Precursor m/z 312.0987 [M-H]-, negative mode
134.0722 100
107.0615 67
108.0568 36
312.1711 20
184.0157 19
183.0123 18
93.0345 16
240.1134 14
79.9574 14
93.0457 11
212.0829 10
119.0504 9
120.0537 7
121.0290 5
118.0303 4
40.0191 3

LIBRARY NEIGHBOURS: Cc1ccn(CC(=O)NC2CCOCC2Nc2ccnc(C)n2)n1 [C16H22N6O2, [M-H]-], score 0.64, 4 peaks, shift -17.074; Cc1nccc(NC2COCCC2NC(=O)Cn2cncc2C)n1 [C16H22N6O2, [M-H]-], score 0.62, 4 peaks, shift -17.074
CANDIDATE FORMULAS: C8H16F5N3O4 (-0.4 ppm), C16H15N3O4 (-0.9 ppm), C13H19ClF3NO2 (+1.1 ppm); 23 CHNOPSFCl formulas within 5 ppm
FORMULA: C16H15N3O4
SMILES: Cc1cc(C(=O)N2CCOc3ccccc3C2C(=O)O)ncn1
INSTRUMENT: Orbitrap ID-X, MSn scans merged into one pseudo-MS2
COLLISION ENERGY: stepped or merged NCE 20/40/45/60
